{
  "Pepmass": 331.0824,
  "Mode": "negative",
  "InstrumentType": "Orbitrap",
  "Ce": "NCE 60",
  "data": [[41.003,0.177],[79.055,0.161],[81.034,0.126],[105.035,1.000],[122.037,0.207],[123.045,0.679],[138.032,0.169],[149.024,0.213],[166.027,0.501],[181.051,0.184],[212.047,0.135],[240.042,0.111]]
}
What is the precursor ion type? [M-H]-. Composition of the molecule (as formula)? C17H16O7. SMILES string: COC(=O)c1cc(OC)cc(O)c1C(=O)c1c(O)cc(C)cc1O. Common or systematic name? Isosulochrin. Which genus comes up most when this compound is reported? Pestalotiopsis.
